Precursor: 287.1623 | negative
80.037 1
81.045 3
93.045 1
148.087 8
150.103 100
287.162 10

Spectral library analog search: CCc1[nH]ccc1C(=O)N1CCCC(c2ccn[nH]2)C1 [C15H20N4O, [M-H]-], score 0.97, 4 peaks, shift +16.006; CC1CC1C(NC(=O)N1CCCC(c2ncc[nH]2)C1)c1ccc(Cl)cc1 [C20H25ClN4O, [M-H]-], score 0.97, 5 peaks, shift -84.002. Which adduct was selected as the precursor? [M-H]-. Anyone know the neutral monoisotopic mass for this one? 288.1699. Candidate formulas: C14H28N2S2 (+0.6 ppm), C14H20N6O (-1.0 ppm), C16H23F3O (-1.8 ppm), C9H20F4N6 (+3.5 ppm); 7 CHNOPSFCl formulas within 5 ppm. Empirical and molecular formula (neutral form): C14H20N6O. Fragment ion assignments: 150.103 C8H12N3-; 148.087 C8H10N3-. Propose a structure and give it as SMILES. CCn1cc(CC(=O)N2CCCC(c3ncc[nH]3)C2)nn1. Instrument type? Orbitrap ID-X. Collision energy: NCE 20/30/60 merged.
